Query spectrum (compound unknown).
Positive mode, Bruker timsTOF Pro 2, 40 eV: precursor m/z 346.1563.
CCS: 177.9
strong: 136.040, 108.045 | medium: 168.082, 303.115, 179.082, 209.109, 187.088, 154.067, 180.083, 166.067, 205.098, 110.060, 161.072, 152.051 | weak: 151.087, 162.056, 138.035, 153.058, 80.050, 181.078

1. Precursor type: [M+H]+
2. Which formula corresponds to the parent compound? C18H20FN3O3
3. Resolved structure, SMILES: COc1ccc(F)c(N2CCN(C(=O)c3cc(C)nc(O)c3)CC2)c1
